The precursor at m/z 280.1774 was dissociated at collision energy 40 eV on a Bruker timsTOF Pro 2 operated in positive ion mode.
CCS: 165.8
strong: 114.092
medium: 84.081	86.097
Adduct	[M+H]+
Fragments	114.092 C6H12NO+, 86.097 C5H12N+, 84.081 C5H10N+
Formula	C13H21N5O2
Smiles	C1CN(CC)C(C(=O)NCCNc2cnccn2)CO1
